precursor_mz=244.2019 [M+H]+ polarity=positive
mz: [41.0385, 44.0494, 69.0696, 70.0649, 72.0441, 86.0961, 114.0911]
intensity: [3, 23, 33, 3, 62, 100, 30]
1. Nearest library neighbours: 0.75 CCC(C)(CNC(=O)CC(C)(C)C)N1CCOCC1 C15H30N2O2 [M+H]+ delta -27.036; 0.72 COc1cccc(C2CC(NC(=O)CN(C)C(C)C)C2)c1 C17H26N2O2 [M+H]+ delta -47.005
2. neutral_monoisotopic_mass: 243.1947
3. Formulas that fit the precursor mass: C12H25N3O2 (-0.2 ppm)
4. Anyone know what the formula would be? C12H25N3O2
5. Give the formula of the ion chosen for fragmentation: C12H26N3O2+
6. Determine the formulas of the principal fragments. 114.0911 C6H12NO+, 86.0961 C5H12N+, 72.0441 C3H6NO+, 69.0696 C5H9+, 44.0494 C2H6N+
7. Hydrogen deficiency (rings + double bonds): 2
8. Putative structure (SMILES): O=C(NCCN1CCOCC1)C(N)C(C)CC
9. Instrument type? Orbitrap ID-X
10. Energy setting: 60% (normalized)
